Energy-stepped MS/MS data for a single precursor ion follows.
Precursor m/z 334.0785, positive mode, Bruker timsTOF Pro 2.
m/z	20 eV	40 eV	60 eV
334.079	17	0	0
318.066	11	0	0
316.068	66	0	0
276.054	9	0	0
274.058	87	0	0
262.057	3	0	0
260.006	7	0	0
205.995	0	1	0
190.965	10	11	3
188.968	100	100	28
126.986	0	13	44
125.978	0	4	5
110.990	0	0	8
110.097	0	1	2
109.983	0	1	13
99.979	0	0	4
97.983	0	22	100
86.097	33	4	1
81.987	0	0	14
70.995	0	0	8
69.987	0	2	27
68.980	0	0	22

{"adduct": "[M+H]+", "formula": "C13H19NO5S2", "smiles": "CC(C)CN(CCC(=O)O)C(=O)c1ccc(S(C)(=O)=O)s1", "name": "3-[1-(5-methanesulfonylthiophen-2-yl)-N-(2-methylpropyl)formamido]propanoic acid"}
